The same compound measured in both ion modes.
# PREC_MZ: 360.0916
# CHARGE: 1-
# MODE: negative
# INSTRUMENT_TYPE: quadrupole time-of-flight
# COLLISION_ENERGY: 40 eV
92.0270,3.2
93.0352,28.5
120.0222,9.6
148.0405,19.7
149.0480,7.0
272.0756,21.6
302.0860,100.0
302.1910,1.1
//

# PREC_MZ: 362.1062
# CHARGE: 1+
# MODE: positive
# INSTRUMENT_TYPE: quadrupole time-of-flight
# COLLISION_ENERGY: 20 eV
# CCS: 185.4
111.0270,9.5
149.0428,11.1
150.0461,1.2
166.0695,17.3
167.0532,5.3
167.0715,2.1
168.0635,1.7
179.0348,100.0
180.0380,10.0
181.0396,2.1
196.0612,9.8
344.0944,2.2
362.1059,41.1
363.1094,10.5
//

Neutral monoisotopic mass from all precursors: 361.0989 from 360.0916 as [M-H]-; 361.0989 from 362.1062 as [M+H]+.
Formula	C18H19NO5S
Fragments	from the [M+H]+ precursor, 196.0612 C9H10NO4+; 179.0348 C9H7O4+; 166.0695 C9H12NS+; 149.0428 C9H9S+; 111.0270 C6H7S+
Smiles	CC1(CNC(=O)c2ccc(OCC(=O)O)cc2)OCCc2sccc21
